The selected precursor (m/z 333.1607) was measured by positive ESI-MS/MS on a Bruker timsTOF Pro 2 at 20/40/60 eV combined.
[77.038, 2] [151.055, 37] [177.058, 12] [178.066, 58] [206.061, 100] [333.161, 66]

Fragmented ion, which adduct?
[M+H]+
Write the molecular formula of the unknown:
C21H20N2O2
Hallmark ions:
77.038 = phenyl
Top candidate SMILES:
N#Cc1ccccc1-c1ccccc1C(=O)N1C2CCC1CC(O)C2
